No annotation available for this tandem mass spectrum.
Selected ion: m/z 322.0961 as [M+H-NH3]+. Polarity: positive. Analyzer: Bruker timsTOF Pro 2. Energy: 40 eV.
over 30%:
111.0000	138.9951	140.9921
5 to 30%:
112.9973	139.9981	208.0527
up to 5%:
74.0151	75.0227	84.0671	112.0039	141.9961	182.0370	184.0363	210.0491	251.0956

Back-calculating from [M+H-NH3]+, 322.0961 + 16.0193 yields a neutral mass of 338.1154 Da.
Of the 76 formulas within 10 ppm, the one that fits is C15H19ClN4O3 (+2.4 ppm, RDBE 8).
Identify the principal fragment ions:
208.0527 C11H11ClNO+, loss of C4H6N2O2
138.9951 C7H4ClO+, loss of C8H13N3O2
111.0000 C6H4Cl+, loss of C9H13N3O3
Fragment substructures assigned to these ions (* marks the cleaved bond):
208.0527 *CCN(CC*)C(=O)c1cccc(Cl)c1
138.9951 *C(=O)c1cccc(Cl)c1
111.0000 *c1cccc(Cl)c1
Structure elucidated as CC(C(=O)NC(N)=O)N1CCN(C(=O)c2cccc(Cl)c2)CC1; its formula is C15H19ClN4O3.
